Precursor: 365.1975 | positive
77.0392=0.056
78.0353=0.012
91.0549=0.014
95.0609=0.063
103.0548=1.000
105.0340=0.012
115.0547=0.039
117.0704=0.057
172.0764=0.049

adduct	[M+H]+
formula	C21H24N4O2
smiles	Cc1nc(CCC(=O)Nc2cc(CN(C)C)ccn2)oc1-c1ccccc1
instrument	Bruker timsTOF Pro 2
collision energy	60 eV
ccs	195.2
